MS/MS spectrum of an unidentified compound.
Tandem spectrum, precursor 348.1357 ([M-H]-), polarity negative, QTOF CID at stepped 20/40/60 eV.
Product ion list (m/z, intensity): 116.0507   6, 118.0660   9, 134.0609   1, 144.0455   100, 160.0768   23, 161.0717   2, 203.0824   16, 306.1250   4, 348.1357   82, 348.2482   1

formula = C20H19N3O3
smiles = CC(=O)Nc1cccc(C(C)NC(=O)c2cc3ccccc3c(=O)[nH]2)c1
name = N-[1-(3-acetamidophenyl)ethyl]-1-oxo-1,2-dihydroisoquinoline-3-carboxamide
